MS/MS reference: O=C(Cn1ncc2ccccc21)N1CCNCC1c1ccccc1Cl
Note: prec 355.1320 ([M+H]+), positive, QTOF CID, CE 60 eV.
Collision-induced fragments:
- +++, 30-100%: 131.0607, 103.0546
- ++, 5-30%: 77.0390, 104.0498
- +, 0-5%: 130.0652, 125.0154, 102.0468
CCS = 181.6
